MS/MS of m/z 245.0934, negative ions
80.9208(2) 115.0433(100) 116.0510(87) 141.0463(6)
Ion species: [M-H]-
Provide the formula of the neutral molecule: C13H14N2O3
Q: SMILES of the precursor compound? COC(=O)C(C)NC(=O)c1ccc2[nH]ccc2c1
Which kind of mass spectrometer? Bruker timsTOF Pro 2
Collision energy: 60 eV
CCS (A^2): 161.7
